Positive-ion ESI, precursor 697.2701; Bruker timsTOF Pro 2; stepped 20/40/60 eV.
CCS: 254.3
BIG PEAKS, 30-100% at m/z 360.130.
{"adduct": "[2M+Na]+", "neutral_mass": "337.1402", "formula": "C17H18F3N3O"}
